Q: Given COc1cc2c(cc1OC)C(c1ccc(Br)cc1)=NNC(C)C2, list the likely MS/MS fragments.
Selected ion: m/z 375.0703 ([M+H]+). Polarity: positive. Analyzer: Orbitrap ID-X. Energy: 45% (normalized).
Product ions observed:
mz[177.0910] = 100 <C11H13O2+>
mz[204.1020] = 78 <C12H14NO2+>
mz[189.0784] = 49 <C11H11NO2+>
mz[173.0836] = 35 <C11H11NO+>
mz[359.0385] = 29 <C17H16BrN2O2+>
mz[160.0756] = 22 <C10H10NO+>
mz[188.0708] = 18 <C11H10NO2+>
mz[332.0283] = 13 <C16H15BrNO2+>
